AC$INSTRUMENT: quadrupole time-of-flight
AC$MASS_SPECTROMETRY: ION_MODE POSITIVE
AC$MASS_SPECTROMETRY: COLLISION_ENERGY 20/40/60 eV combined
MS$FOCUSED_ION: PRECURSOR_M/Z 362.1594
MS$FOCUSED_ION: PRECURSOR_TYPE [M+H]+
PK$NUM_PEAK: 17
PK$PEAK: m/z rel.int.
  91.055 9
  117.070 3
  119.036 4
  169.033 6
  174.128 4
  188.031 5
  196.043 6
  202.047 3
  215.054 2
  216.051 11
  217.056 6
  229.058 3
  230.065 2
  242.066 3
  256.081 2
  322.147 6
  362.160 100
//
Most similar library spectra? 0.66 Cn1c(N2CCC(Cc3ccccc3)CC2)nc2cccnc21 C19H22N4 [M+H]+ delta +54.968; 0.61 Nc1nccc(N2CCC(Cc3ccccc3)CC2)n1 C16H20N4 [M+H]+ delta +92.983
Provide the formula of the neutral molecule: C18H18F3N5
Proposed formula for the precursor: C18H19F3N5+
Which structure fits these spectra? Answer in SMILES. c1(N2CCC(Cc3ccccc3)CC2)nc(C(F)(F)F)nc2[nH]cnc12
Give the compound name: 6-(4-benzylpiperidin-1-yl)-2-(trifluoromethyl)-9H-purine
